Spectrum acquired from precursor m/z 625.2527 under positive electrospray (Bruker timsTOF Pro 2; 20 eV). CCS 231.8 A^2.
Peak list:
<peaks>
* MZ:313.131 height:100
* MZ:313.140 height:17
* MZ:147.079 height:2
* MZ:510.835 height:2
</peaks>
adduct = [2M+H]+
formula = C16H16N4O3
precursor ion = C32H33N8O6+
smiles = O=C(NC1COCC1Oc1cn[nH]c1)c1cccc2cc[nH]c12
